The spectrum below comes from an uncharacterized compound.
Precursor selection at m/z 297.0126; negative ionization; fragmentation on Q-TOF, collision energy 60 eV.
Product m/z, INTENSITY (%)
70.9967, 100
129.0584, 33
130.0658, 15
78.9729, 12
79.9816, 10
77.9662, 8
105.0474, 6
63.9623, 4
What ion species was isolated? [M-H]-
neutral_monoisotopic_mass: 298.0194
The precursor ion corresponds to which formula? C10H9N4O3S2-
Q: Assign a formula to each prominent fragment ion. 79.9816 H2NO2S-; 78.9729 HNO2S-; 77.9662 NO2S-
Composition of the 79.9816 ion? H2NO2S-
Determine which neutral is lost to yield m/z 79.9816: C10H7N3OS
Which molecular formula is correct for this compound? C10H10N4O3S2
RDBE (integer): 8
Functional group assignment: amide; sulfonamide; benzene ring
Structure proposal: Cc1nnsc1C(=O)Nc1ccc(S(N)(=O)=O)cc1
Which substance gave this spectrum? 4-methyl-N-(4-sulfamoylphenyl)-1,2,3-thiadiazole-5-carboxamide
